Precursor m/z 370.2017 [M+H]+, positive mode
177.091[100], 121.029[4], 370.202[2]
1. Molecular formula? C22H27NO4
2. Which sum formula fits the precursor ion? C22H28NO4+
3. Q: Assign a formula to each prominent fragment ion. 177.091 C11H13O2+, 121.029 C7H5O2+
4. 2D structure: CCCCOc1ccc(C(=O)Nc2ccccc2OCC2CCCO2)cc1
5. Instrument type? Orbitrap ID-X
6. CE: NCE 20%
